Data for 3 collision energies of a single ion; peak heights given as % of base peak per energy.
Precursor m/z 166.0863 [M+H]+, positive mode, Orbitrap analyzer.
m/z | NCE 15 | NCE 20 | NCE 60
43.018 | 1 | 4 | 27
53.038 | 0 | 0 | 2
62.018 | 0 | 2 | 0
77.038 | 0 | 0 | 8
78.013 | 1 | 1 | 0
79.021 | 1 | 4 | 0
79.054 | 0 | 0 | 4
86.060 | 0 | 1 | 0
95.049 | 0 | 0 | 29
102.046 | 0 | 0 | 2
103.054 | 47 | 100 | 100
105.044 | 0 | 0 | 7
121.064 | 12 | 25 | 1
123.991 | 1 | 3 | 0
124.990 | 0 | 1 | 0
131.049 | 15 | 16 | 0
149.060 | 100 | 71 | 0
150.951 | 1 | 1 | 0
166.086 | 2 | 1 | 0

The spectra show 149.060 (C9H9O2+) as the strongest signal at low energy, with 103.054 (C8H7+) taking its place at high energy.
{"fragments": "149.060 C9H9O2+; 131.049 C9H7O+; 121.064 C8H9O+; 103.054 C8H7+; 43.018 C2H3O+", "formula": "C9H11NO2", "smiles": "CC(N)(C(=O)O)c1ccccc1"}
